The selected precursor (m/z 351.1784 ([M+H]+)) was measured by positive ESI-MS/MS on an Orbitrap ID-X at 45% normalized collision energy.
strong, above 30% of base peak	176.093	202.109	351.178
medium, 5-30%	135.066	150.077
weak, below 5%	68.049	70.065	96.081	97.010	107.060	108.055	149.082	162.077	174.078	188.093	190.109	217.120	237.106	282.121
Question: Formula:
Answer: C16H18N10
Question: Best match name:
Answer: 9-methyl-6-(4-{3-methyl-[1,2,4]triazolo[4,3-b]pyridazin-6-yl}piperazin-1-yl)-9H-purine
Question: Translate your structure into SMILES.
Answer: Cc1nnc2ccc(N3CCN(c4ncnc5c4ncn5C)CC3)nn12
